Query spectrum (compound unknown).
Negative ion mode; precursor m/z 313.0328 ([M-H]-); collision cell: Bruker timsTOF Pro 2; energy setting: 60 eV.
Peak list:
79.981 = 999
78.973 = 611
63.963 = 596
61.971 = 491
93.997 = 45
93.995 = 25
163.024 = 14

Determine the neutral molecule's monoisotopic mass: 314.0395. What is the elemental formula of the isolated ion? C12H13N2O4S2-. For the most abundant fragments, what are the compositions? 93.997 CH4NO2S-; 79.981 H2NO2S-; 78.973 HNO2S-; 63.963 O2S-; 61.971 NOS-. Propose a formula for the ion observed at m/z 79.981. H2NO2S-. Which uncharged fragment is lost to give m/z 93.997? C11H9NO2S. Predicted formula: C12H14N2O4S2. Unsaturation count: 7. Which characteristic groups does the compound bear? amide, sulfonamide, furan, thiophene. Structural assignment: Cc1ccc(-c2ccc(C(=O)NCCS(N)(=O)=O)s2)o1.
